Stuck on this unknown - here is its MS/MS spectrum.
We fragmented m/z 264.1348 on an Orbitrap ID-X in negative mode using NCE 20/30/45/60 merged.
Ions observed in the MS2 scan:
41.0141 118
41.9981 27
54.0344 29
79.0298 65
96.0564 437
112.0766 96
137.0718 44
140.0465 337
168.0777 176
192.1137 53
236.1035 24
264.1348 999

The [M-H]- assignment implies a neutral mass of 264.1348 + 1.0073 = 265.1421 Da.
Mass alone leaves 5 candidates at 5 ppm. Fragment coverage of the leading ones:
C8H20ClN7O +1.1 ppm, 87%
C7H20N7O2P +1.8 ppm, 98%
C13H19N3O3 -2.1 ppm, 100%
We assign C13H19N3O3, which fits the MS/MS peaks best (-2.1 ppm; RDBE = 6).
Main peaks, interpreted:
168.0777 C7H10N3O2-, loss of C6H8O
140.0465 C5H6N3O2-, loss of C8H12O
112.0766 C6H10NO-, loss of C7H8N2O2
96.0564 C4H6N3-, loss of C9H12O3
79.0298 C4H3N2-, loss of C9H15NO3
Annotated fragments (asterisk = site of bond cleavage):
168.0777 *Nc1n[nH]c(C(=O)OCC)c1C
140.0465 *Nc1n[nH]c(C(=O)O*)c1C
112.0766 *NC(=O)C(C)C1CC1
96.0564 *Nc1n[nH]c(*)c1C
Final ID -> CCOC(=O)c1[nH]nc(NC(=O)C(C)C2CC2)c1C | C13H19N3O3
